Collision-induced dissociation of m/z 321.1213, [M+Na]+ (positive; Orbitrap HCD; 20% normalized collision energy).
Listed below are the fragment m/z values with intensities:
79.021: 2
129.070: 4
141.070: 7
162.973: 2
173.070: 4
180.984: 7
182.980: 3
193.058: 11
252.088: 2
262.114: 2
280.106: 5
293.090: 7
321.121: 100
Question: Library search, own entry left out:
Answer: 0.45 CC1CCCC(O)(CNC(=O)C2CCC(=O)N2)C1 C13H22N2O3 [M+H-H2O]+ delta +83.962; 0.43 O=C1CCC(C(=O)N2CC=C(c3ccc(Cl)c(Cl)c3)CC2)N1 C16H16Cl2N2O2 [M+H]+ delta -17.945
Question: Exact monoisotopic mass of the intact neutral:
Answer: 298.1317
Question: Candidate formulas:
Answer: C17H18N2O3 (+1.1 ppm), C11H24Cl2N4O (-2.1 ppm), C9H22N4O5S (+3.3 ppm); 16 CHNOPSFCl formulas within 5 ppm
Question: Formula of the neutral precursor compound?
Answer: C17H18N2O3
Question: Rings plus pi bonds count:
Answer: 10
